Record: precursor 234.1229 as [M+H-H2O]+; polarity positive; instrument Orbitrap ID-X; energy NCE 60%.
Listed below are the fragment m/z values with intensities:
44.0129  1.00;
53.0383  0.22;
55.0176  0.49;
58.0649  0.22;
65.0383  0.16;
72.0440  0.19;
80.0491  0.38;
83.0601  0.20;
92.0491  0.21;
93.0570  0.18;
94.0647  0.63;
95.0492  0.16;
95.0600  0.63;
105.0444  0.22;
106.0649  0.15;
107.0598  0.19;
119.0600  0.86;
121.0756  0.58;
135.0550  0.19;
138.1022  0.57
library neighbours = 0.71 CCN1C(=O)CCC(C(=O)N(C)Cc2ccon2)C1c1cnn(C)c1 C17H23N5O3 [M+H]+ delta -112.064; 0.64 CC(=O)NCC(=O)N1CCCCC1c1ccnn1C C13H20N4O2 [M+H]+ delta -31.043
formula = C12H17N3O3
groups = carboxylic acid; lactam; pyrazole
smiles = CCN1C(=O)CCC(C(=O)O)C1c1cnn(C)c1
